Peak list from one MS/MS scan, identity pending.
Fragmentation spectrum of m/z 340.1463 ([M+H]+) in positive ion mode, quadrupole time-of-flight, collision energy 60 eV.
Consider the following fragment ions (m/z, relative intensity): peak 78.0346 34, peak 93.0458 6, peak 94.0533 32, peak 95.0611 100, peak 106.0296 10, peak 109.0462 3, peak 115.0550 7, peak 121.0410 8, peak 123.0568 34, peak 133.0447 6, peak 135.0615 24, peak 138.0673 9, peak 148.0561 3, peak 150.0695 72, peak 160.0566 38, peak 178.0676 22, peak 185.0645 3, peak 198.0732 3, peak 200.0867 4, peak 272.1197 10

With [M+H]+ as the ion type, we get M = 340.1463 - 1.0073 = 339.1390.
formula_candidates=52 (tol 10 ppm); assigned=C19H18FN3O2; error=+2.1 ppm; rdbe=12
Fragments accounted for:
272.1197 C15H15FN3O+, loss of C4H4O
178.0676 C10H9FNO+, loss of C9H10N2O
160.0566 C10H7FN+, loss of C9H12N2O2
135.0615 C9H8F+, loss of C10H11N3O2
133.0447 C9H6F+, loss of C10H13N3O2
Fragment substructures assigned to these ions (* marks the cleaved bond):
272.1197 *Nc1cc(C(=O)N2CCc3cc(F)ccc3C2)ccn1
178.0676 *C(=O)N1CCc2cc(F)ccc2C1
135.0615 *CCc1cc(F)ccc1C*
133.0447 *CCc1cc(F)ccc1C*
The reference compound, O=C(Nc1cc(C(=O)N2CCc3cc(F)ccc3C2)ccn1)C1CC1, has the formula C19H18FN3O2.
